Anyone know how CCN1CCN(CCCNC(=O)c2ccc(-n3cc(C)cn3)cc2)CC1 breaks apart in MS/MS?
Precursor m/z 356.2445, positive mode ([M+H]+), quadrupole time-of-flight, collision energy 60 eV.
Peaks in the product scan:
mz,intensity,formula
103.0546,3,
117.0452,4,
128.0604,6,
129.0453,2,
130.0659,14,C9H8N+
142.0530,10,C9H6N2+
156.0689,7,C10H8N2+
157.0764,33,C10H9N2+
185.0714,100,C11H9N2O+
Ion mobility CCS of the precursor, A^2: 194.3
